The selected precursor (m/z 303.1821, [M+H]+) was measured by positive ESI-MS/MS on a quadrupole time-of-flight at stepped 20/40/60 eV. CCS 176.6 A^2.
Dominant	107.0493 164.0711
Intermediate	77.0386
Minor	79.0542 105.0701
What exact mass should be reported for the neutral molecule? 302.1743. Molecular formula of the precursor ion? C16H23N4O2+. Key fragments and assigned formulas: 164.0711 C9H10NO2+, 107.0493 C7H7O+, 105.0701 C8H9+, 77.0386 C6H5+. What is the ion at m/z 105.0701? C8H9+. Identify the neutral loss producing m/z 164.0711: C7H13N3. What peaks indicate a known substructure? 107.0493 = hydroxybenzyl; 77.0386 = phenyl. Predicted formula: C16H22N4O2. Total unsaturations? 8. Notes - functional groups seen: amide, secondary amine, benzene ring, pyrazole. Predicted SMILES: Cc1cnn(CC(C)NCc2ccc(OCC(N)=O)cc2)c1. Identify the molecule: 2-[4-({[1-(4-methyl-1H-pyrazol-1-yl)propan-2-yl]amino}methyl)phenoxy]acetamide.
